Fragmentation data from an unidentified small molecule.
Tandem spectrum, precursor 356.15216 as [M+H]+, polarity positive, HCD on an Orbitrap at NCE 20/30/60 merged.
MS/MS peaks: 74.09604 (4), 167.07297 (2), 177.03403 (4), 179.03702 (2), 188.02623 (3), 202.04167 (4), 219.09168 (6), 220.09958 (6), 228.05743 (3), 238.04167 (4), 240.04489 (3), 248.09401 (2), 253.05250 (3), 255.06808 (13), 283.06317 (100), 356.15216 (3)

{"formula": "C20H22ClN3O", "smiles": "CCN(CC)Cc1cc(Nc2ccnc3cc(Cl)ccc23)ccc1O", "name": "amodiaquine"}
